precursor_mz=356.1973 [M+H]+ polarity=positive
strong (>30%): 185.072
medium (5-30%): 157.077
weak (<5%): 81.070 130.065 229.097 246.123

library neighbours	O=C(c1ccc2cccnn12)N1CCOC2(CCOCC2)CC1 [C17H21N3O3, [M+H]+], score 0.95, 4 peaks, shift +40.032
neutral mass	355.1896
candidate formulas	C20H25N3O3 (+1.2 ppm), C18H27F2N3S (+1.8 ppm), C12H30ClN7OS (-5.9 ppm), C16H31ClFNO4 (-7.2 ppm), C15H31F2N3S2 (-7.7 ppm); 43 CHNOPSFCl formulas within 10 ppm
formula	C20H25N3O3
fragments	185.072 C11H9N2O+, 157.077 C10H9N2+, 130.065 C9H8N+
smiles	Cc1cc(C(=O)N2CCOC3(CCOCC3)CC2)ccc1-n1cccn1
instrument	Bruker timsTOF Pro 2
collision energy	40 eV
ccs	192.2
